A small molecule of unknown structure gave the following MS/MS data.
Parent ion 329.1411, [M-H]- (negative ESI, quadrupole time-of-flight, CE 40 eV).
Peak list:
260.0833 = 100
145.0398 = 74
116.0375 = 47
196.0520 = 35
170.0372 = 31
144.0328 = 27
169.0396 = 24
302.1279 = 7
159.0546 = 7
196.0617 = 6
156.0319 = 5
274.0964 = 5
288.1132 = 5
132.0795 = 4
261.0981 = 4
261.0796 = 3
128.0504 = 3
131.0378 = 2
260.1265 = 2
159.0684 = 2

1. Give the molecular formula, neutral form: C20H18N4O
2. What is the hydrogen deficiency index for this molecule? 14
3. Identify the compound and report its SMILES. N#CCn1c(CN2CCCc3ccccc32)nc2ccccc2c1=O
